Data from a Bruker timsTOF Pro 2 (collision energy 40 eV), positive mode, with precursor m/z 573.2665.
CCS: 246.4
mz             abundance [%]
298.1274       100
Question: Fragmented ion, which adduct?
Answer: [2M+Na]+
Question: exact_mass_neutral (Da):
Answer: 275.1382
Question: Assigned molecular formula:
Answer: C13H17N5O2
